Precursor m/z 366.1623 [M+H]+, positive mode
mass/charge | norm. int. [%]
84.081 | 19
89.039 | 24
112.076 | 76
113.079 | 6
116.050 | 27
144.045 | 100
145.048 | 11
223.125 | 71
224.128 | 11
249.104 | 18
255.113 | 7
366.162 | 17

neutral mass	365.1540
formula	C21H20FN3O2
fragments	255.113 C15H15N2O2+; 249.104 C13H14FN2O2+; 223.125 C12H16FN2O+; 144.045 C9H6NO+; 116.050 C8H6N+; 112.076 C6H10NO+; 84.081 C5H10N+
diagnostic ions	84.081 = tetrahydropyridinium (piperidine type)
smiles	O=C(Nc1ccc(F)cc1)C1CCN(C(=O)c2cc3ccccc3[nH]2)CC1
instrument	Bruker timsTOF Pro 2
collision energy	stepped 20/40/60 eV
ccs	189.7
